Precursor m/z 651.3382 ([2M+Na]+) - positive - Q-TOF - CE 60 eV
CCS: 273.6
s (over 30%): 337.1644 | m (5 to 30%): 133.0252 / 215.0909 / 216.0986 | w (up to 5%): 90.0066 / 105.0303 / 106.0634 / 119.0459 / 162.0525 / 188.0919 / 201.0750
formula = C17H22N4O2
fragments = 337.1644 C17H22N4NaO2+, 215.0909 C9H12N4NaO+
smiles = Cc1cccc(C)c1OC1CCN(C(=O)c2cn(C)nn2)CC1
